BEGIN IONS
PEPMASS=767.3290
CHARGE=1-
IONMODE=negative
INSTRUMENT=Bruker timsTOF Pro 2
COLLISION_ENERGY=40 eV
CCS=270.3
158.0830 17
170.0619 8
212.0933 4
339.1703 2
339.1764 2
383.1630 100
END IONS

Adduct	[2M-H]-
Formula	C21H24N2O5
Fragments	383.1630 C21H23N2O5-, 212.0933 C10H14NO4-, 170.0619 C11H8NO-, 158.0830 C7H12NO3-
Smiles	O=C(O)CN(C(=O)CCNC(=O)c1ccc2ccccc2c1)C1CCOCC1
Name	2-{3-[(naphthalen-2-yl)formamido]-N-(oxan-4-yl)propanamido}acetic acid
